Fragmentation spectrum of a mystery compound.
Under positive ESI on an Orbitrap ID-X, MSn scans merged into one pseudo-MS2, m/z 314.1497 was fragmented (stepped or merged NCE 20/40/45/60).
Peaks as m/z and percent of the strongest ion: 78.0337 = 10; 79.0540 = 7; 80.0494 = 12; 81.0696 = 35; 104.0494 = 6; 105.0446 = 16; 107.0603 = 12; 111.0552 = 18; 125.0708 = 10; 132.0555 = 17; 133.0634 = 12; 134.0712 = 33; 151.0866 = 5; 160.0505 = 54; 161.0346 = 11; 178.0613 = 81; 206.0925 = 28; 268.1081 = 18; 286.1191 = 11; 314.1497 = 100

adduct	[M+H]+
formula	C17H19N3O3
smiles	CCOC(=O)c1cnn2ccc(NC(=O)C3CC=CCC3)cc12
